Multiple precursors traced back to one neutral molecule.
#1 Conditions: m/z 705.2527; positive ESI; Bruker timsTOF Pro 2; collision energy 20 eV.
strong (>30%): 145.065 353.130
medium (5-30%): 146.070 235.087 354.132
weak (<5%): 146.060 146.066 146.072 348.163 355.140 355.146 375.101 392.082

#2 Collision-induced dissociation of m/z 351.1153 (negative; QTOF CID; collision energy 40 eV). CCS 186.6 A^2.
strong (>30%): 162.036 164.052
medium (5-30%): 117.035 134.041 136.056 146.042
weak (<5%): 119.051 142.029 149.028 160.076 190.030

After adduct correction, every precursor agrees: 352.1227 from 705.2527 as [2M+H]+; 352.1226 from 351.1153 as [M-H]-.
Question: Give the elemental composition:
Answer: C20H17FN2O3
Question: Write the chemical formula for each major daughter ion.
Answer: from the [M-H]- precursor, 164.052 C9H7FNO-, 162.036 C9H5FNO-, 146.042 C9H5FN-, 134.041 C8H5FN-, 117.035 C8H5O-
Question: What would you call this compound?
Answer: N-[1-(1-benzofuran-2-yl)ethyl]-7-fluoro-2-oxo-1,2,3,4-tetrahydroquinoline-4-carboxamide
Question: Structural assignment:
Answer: CC(NC(=O)C1CC(=O)Nc2cc(F)ccc21)c1cc2ccccc2o1
